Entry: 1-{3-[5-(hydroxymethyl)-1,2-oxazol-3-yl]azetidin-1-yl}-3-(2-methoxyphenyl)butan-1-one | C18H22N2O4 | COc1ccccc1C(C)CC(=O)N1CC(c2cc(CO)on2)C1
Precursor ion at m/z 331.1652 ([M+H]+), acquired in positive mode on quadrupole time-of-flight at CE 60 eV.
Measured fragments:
mz|RelativeIntensity|annotation
77.039|33|C6H5+
79.054|39|C6H7+
91.055|10|C7H7+
103.055|36|C8H7+
105.071|100|C8H9+
120.057|13|C8H8O+
126.056|24|C6H8NO2+
135.081|56|C9H11O+
